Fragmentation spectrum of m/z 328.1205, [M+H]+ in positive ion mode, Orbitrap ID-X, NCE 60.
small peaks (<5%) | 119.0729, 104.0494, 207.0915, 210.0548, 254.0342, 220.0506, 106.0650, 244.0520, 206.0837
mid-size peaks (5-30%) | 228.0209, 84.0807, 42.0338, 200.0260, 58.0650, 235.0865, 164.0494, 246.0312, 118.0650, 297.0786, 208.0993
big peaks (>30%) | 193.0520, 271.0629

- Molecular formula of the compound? C18H18ClN3O
- Classification: Dibenzoxazepines
- Report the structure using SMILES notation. c1(Cl)ccc2c(c1)C(N1CCN(C)CC1)=Nc1ccccc1O2
- Name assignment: loxapine
